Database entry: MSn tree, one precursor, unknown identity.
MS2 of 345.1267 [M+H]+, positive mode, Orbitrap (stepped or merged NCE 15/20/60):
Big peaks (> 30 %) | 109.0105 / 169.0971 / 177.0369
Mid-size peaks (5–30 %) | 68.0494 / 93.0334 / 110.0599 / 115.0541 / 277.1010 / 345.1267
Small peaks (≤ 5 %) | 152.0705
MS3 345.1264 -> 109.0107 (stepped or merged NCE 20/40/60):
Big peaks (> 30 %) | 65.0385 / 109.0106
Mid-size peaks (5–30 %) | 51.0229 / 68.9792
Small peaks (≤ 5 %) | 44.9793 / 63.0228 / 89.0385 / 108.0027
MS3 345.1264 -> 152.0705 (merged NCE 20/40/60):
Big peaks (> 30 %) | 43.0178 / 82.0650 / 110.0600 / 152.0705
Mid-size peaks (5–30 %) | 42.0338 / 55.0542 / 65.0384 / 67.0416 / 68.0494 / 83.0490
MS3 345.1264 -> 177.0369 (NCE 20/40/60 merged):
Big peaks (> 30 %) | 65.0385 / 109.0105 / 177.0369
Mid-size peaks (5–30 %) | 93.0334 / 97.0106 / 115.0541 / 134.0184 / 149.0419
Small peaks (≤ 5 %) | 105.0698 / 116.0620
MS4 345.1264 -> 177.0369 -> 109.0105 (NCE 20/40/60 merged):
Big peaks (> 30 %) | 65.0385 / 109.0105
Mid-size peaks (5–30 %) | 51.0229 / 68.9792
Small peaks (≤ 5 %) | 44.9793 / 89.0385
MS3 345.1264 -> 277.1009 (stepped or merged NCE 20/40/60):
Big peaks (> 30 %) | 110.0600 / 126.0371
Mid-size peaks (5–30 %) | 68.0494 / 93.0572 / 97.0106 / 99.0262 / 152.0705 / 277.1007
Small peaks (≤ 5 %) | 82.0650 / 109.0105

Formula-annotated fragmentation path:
C18H21N2O3S+ -(C12H16N2O3)-> C6H5S+
C18H21N2O3S+ -(C10H11NOS)-> C8H10NO2+
C18H21N2O3S+ -(C8H12N2O2)-> C10H9OS+ -(C4H4O)-> C6H5S+
C18H21N2O3S+ -(C4H4O)-> C14H17N2O2S+
{"formula": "C18H20N2O3S", "smiles": "Cc1noc(C)c1CCC(=O)NCC(c1ccsc1)c1ccco1"}
